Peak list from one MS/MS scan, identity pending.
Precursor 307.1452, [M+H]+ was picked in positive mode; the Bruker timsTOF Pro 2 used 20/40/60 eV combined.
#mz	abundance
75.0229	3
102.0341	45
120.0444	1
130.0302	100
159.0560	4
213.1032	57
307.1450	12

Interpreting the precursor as [M+H]+ gives M = 307.1452 - 1.0073, i.e. 306.1379 Da.
Elemental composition C19H18N2O2 (+3.6 ppm, RDBE 12), picked from 33 formulas within 10 ppm.
Which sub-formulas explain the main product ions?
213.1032 C13H13N2O+, loss of C6H6O
159.0560 C9H7N2O+, loss of C10H12O
130.0302 C8H4NO+, loss of C11H15NO
102.0341 C7H4N+, loss of C12H15NO2
Fragment-to-structure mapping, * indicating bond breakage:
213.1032 *C1CCN(C(=O)c2ccc(C#N)cc2)CC1
130.0302 *C(=O)c1ccc(C#N)cc1
102.0341 *c1ccc(C#N)cc1
So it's C1(Oc2ccccc2)CCN(C(=O)c2ccc(C#N)cc2)CC1, which fits C19H18N2O2.
